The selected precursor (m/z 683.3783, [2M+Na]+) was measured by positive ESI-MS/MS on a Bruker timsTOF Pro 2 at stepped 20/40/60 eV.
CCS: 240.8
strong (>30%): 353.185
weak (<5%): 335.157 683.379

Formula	C19H26N2O3
Precursor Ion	C38H52N4NaO6+
Fragments	353.185 C19H26N2NaO3+
